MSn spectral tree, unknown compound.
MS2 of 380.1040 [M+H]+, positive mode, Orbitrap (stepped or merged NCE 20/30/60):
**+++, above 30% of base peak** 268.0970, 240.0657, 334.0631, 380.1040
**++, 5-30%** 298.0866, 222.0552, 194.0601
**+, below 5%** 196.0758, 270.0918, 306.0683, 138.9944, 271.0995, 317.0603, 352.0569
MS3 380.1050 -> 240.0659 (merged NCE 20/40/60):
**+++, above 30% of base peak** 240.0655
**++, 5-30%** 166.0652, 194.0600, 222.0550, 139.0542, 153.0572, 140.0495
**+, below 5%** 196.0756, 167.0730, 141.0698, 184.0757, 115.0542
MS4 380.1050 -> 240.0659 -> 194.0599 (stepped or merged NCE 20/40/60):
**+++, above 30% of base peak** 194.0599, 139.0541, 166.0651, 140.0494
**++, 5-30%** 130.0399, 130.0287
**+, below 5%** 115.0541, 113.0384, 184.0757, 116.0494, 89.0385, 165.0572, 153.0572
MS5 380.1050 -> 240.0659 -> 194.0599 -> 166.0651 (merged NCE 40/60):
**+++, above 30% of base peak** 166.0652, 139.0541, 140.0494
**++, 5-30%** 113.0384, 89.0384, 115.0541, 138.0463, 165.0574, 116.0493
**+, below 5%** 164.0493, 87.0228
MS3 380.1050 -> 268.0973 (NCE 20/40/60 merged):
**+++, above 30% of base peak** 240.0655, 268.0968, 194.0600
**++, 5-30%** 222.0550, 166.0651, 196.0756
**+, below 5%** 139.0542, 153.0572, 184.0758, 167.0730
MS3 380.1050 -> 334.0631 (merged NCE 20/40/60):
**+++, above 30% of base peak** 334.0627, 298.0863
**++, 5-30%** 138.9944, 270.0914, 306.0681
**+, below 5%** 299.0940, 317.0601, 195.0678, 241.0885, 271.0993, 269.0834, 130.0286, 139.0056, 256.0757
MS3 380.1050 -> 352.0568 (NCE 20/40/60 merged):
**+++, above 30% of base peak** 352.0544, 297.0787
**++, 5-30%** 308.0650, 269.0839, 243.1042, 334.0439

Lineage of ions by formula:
C22H19ClNO3+ -(C8H9Cl)-> C14H10NO3+ -(CH2O2)-> C13H8NO+ -(CO)-> C12H8N+
C22H19ClNO3+ -(C6H5Cl)-> C16H14NO3+
C22H19ClNO3+ -(C2H6O)-> C20H13ClNO2+
1. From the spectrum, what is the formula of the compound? C22H18ClNO3
2. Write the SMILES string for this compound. CCOC(=O)C1=C(C)NC2=C(C(=O)c3ccccc32)C1c1cccc(Cl)c1
